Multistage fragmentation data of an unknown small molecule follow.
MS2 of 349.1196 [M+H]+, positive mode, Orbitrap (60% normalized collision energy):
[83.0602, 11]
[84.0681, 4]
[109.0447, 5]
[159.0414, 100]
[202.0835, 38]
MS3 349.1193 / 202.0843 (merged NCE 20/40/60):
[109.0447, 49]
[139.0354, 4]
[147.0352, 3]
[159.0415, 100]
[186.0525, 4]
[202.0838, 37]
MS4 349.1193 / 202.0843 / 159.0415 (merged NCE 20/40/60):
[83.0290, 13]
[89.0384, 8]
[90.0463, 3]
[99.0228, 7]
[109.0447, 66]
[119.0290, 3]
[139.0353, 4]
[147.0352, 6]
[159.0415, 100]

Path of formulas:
C15H20F3N2O2S+, minus C5H9NO2S gives C10H11F3N+, minus C2H5N gives C8H6F3+
- Provide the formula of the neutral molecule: C15H19F3N2O2S
- Any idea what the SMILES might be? O=S(=O)(C1CC1)N1CCN(Cc2cccc(C(F)(F)F)c2)CC1
